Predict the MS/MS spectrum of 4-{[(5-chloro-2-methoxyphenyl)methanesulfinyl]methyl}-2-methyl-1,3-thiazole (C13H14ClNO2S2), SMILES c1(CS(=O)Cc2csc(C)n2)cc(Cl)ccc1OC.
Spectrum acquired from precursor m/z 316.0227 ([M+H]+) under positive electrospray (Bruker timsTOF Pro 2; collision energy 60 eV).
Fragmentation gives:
70.996   21; 89.039   299 "C7H5+"; 91.054   40 "C7H7+"; 99.000   160 "C5H4Cl+"; 113.030   91 "C5H7NS+"; 125.016   1000 "C7H6Cl+"
Collision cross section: 159.0
